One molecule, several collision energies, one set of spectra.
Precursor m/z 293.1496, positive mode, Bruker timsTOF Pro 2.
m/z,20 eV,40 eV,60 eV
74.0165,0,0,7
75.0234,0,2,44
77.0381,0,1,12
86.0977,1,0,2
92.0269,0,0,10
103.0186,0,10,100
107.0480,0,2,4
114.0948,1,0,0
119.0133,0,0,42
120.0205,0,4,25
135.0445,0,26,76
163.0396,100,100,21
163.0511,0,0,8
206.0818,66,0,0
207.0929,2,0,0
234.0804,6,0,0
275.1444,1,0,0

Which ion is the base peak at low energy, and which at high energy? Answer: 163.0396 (C9H7O3+) and 103.0186 (C7H3O+), respectively.
1. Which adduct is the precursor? [M+H]+
2. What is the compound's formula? C15H20N2O4
3. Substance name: methyl 4-{[1-(propylcarbamoyl)ethyl]carbamoyl}benzoate
4. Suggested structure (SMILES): CCCNC(=O)C(C)NC(=O)c1ccc(C(=O)OC)cc1
